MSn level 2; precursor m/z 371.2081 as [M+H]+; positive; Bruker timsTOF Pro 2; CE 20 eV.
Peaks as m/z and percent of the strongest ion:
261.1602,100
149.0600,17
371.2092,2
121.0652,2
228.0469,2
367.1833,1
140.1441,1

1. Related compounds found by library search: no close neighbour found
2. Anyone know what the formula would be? C20H26N4O3
3. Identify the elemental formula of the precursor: C20H27N4O3+
4. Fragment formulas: 261.1602 C15H21N2O2+; 149.0600 C9H9O2+
5. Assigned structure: CCOc1ccccc1C(=O)N1CCN(C(C)c2nc(C3CC3)no2)CC1
